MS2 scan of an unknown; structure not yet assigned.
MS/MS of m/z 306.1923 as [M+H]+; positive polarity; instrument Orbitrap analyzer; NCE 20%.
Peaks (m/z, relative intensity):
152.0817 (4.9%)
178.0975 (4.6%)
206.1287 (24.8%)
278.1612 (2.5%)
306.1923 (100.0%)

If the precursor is [M+H]+, then M = 306.1923 - 1.0073 = 305.1850 Da.
Elemental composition C15H23N5O2 (-0.5 ppm, RDBE 7), picked from 6 formulas within 5 ppm.
Breaking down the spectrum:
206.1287 C11H16N3O+, loss of C4H8N2O
178.0975 C9H12N3O+, loss of C6H12N2O
152.0817 C7H10N3O+, loss of C8H14N2O
Explained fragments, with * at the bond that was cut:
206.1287 *C1CCN(c2cc(OCC)ncn2)CC1
So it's C1CCN(C2CCN(c3cc(OCC)ncn3)CC2)C(=O)N1, which fits C15H23N5O2.
